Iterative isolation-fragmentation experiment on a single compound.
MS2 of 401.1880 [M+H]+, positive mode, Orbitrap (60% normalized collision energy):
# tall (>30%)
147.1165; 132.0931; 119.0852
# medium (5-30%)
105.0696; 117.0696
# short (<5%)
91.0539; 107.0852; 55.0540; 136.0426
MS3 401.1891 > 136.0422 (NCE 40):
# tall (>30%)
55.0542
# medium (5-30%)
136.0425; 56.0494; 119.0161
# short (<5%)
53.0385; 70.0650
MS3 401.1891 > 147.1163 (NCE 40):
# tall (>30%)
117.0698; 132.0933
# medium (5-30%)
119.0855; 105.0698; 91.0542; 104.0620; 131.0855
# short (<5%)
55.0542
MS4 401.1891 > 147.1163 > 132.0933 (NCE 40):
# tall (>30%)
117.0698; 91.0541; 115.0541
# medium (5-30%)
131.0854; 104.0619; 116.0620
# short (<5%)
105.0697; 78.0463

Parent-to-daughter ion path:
C22H29N2O3S+ -(C18H19NO)-> C4H10NO2S+
C22H29N2O3S+ -(C11H14N2O3S)-> C11H15+ -(CH3)-> C10H12+
Q: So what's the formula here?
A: C22H28N2O3S
Q: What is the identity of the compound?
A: 1-(4-tert-butylbenzyl)-1-(1,1-dioxidotetrahydrothiophen-3-yl)-3-phenylurea
Q: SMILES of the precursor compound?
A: CC(C)(C)c1ccc(CN(C(=O)Nc2ccccc2)C2CCS(=O)(=O)C2)cc1
